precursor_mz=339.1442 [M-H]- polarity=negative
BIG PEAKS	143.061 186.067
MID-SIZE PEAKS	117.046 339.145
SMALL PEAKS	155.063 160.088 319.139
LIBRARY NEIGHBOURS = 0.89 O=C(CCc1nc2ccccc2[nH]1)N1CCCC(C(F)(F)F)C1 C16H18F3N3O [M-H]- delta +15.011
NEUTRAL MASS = 340.1511
CANDIDATE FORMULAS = C16H19F3N4O (+1.1 ppm), C15H27Cl2FN2O (+8.9 ppm), C14H21FN6OS (+9.8 ppm); 53 CHNOPSFCl formulas within 10 ppm
FORMULA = C16H19F3N4O
FRAGMENTS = 186.067 C10H8N3O-; 143.061 C9H7N2-; 117.046 C7H5N2-
NAME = N-[1-(1H-1,3-benzodiazol-2-yl)ethyl]-3-(trifluoromethyl)piperidine-1-carboxamide
SMILES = CC(NC(=O)N1CCCC(C(F)(F)F)C1)c1nc2ccccc2[nH]1
INSTRUMENT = Bruker timsTOF Pro 2
COLLISION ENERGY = stepped 20/40/60 eV
CCS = 179.9
